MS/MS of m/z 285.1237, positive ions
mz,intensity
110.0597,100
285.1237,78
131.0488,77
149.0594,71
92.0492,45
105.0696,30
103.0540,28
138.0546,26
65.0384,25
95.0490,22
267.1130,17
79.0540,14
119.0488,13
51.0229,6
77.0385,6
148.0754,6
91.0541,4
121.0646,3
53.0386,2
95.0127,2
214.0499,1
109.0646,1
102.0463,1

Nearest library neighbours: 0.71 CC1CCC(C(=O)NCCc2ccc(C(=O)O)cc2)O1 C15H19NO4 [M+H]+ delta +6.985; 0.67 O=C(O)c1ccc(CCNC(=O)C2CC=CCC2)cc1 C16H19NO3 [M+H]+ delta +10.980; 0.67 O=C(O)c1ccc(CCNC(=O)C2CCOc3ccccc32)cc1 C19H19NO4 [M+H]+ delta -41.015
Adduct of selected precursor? [M+H]+
Formula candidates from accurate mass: C7H18FN6O3P (+0.8 ppm), C16H16N2O3 (+1.2 ppm), C11H17ClN6O (+4.2 ppm); 16 CHNOPSFCl formulas within 5 ppm
Which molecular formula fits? C16H16N2O3
Indicative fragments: 91.0541 = benzyl/tropylium, 77.0385 = phenyl
Structure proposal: Cc1cccc(C(=O)NCCc2ccc(C(=O)O)cc2)n1
Which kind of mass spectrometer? Orbitrap ID-X, MSn scans merged into one pseudo-MS2
Which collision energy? merged NCE 20/30/40/60
